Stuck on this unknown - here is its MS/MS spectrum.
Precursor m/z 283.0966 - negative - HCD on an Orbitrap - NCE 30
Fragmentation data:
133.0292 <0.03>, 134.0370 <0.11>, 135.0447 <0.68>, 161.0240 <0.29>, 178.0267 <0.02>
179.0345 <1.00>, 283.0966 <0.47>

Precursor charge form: [M-H]-
Neutral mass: 284.1049
The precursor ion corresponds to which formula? C17H15O4-
Annotate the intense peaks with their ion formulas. 179.0345 C9H7O4-, 161.0240 C9H5O3-, 135.0447 C8H7O2-
Fragment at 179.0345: C9H7O4-
Neutral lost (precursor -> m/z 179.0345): C8H8
Diagnostic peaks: 179.0345 = caffeate
Deduce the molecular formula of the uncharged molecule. C17H16O4
In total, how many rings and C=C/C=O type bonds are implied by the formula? 10
Superclass/class: Phenylpropanoids and polyketides > Cinnamic acids and derivatives > Hydroxycinnamic acids and derivatives
Which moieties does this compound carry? ester, phenol, benzene ring
What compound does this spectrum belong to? Caffeic acid phenethyl ester
Structure, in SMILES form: O=C(C=Cc1ccc(O)c(O)c1)OCCc1ccccc1
Has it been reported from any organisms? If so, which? Populus violascens, Populus szechuanica and 1 more
